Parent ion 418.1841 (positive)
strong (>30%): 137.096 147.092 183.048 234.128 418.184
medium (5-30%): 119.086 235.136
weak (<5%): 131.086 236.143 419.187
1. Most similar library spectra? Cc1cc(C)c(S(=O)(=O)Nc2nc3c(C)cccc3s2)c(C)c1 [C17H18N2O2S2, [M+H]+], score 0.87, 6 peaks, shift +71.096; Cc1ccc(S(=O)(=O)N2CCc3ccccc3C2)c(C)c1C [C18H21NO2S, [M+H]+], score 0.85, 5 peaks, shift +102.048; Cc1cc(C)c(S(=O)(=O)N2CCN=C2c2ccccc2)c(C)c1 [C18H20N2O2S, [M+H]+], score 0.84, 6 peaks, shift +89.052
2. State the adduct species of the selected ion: [M+H-H2O]+
3. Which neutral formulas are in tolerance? C26H29NO3S (+1.3 ppm), C16H36ClFN3O3PS (-3.1 ppm), C27H22FN5 (+3.4 ppm); 73 CHNOPSFCl formulas within 5 ppm
4. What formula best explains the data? C26H29NO3S
5. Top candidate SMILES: Cc1cc(C)c(S(=O)(=O)N2CCCC2C(O)(c2ccccc2)c2ccccc2)c(C)c1
6. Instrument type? Orbitrap ID-X
7. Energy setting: NCE 15%
